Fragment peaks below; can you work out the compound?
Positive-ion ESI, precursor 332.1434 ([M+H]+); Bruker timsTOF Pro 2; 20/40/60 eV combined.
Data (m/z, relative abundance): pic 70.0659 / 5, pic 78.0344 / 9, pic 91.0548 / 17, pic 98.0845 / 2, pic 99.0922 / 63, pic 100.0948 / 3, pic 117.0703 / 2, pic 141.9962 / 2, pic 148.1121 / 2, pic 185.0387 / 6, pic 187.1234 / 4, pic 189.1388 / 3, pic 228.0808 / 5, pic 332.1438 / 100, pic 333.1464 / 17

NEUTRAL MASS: 331.1354
PRECURSOR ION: C17H22N3O2S+
FRAGMENTS: 189.1388 C12H17N2+, 187.1234 C12H15N2+, 99.0922 C5H11N2+, 91.0548 C7H7+, 78.0344 C5H4N+, 70.0659 C4H8N+
DIAGNOSTIC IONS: 91.0548 = benzyl/tropylium
FORMULA: C17H21N3O2S
RDBE: 9
GROUPS: tertiary amine, sulfonamide, benzene ring, pyridine, piperazine
SMILES: CN1CCN(S(=O)(=O)c2cccnc2)C(Cc2ccccc2)C1
